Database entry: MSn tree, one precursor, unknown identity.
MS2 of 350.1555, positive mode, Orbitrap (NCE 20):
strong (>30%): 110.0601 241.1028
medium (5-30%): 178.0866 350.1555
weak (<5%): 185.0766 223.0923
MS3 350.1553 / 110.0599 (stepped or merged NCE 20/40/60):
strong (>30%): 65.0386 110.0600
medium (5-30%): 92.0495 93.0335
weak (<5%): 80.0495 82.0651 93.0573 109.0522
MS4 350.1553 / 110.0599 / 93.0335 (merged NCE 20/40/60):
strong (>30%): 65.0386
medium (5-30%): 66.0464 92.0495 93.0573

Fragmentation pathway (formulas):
C22H21FNO2+, minus C16H13FO gives C6H8NO+, minus H3N gives C6H5O+
Precursor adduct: [M+H]+. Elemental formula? C22H20FNO2. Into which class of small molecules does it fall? Benzenoids > Benzene and substituted derivatives > Biphenyls and derivatives. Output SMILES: O=C(CCCc1ccc(-c2ccccc2F)cc1)Nc1ccc(O)cc1. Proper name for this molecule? CMPD1.
